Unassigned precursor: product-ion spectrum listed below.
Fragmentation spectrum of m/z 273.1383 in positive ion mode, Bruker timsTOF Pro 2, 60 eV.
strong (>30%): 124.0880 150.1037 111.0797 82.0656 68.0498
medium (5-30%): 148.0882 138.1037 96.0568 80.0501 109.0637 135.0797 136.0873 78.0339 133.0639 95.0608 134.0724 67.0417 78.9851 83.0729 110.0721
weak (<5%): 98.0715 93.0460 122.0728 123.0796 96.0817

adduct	[M+H]+
formula	C11H20N4O2S
smiles	CCc1nc2n(n1)CC(NCCS(C)(=O)=O)CC2
name	2-ethyl-N-(2-methanesulfonylethyl)-5H,6H,7H,8H-[1,2,4]triazolo[1,5-a]pyridin-6-amine
